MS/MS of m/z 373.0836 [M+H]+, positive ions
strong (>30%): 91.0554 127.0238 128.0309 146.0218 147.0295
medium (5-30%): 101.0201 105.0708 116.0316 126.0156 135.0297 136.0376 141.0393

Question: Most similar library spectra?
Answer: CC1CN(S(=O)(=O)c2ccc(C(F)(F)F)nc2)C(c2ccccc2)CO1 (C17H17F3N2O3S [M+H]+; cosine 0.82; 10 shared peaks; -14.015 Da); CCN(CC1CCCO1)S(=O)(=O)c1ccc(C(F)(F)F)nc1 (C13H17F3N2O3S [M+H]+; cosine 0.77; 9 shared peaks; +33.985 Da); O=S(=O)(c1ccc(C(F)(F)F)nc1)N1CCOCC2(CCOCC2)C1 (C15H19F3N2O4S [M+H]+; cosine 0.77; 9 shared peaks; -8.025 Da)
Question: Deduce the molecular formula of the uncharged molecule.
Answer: C16H15F3N2O3S
Question: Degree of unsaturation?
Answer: 9
Question: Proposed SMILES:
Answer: O=S(=O)(c1ccc(C(F)(F)F)nc1)N1CCOCC1c1ccccc1
Question: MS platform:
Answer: Bruker timsTOF Pro 2
Question: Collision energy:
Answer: 60 eV
Question: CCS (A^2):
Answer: 171.5
